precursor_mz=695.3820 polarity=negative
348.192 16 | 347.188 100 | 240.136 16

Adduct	[2M-H]-
Formula	C21H24N4O
Precursor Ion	C42H47N8O2-
Fragments	347.188 C21H23N4O-
Smiles	Oc1cccc(CNc2ccc(Cc3nnc4n3CCCCC4)cc2)c1
Name	3-({[4-({5H,6H,7H,8H,9H-[1,2,4]triazolo[4,3-a]azepin-3-yl}methyl)phenyl]amino}methyl)phenol
Instrument	Bruker timsTOF Pro 2
Collision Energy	60 eV
Ccs	254.6
